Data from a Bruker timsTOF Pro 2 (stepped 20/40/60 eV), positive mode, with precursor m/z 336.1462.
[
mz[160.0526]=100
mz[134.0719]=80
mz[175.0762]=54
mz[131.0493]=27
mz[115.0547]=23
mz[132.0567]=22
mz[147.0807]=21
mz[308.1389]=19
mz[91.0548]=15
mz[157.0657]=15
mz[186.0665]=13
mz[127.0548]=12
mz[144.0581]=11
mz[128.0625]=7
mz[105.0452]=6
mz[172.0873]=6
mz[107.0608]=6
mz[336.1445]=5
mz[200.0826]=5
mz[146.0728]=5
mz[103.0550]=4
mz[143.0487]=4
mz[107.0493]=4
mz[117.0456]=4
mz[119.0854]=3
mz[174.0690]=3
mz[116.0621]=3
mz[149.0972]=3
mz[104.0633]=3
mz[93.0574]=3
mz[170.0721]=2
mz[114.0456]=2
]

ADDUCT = [M+H]+
FORMULA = C18H17N5O2
DIAGNOSTIC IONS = 91.0548 = benzyl/tropylium
SMILES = COc1cccc(C2CC2C(=O)Nc2cccc(-n3cnnn3)c2)c1
